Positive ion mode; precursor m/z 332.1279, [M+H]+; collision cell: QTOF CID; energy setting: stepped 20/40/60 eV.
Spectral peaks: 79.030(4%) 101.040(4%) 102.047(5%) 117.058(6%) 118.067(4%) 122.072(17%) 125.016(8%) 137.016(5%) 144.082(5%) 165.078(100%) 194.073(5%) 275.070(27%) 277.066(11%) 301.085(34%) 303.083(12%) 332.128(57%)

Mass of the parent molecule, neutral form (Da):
331.1200
Formula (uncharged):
C16H18ClN5O
Interpreted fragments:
301.085 C15H14ClN4O+; 275.070 C13H12ClN4O+; 194.073 C11H13ClN+; 144.082 C10H10N+; 137.016 C8H6Cl+; 125.016 C7H6Cl+; 122.072 C6H8N3+; 117.058 C8H7N+
Which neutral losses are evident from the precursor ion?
CH5N (methylamine) to 301.085
Structurally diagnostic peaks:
125.016 = chlorobenzyl
Predicted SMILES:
c1cc(C(N)=O)nnc1N1CCN(C)C(c2ccccc2Cl)C1
